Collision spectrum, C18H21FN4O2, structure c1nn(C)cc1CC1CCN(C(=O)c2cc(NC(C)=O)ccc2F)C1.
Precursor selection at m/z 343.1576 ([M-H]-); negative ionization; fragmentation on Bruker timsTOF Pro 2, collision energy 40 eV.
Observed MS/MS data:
(343.159, 100.0) "C18H20FN4O2-"
(301.147, 36.0) "C16H18FN4O-"
(281.141, 11.4) "C16H17N4O-"
(185.072, 17.5) "C11H9N2O-"
(152.052, 15.3) "C8H7FNO-"
(110.041, 76.4) "C6H5FN-"
(90.035, 22.6) "C6H4N-"
CCS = 178.4
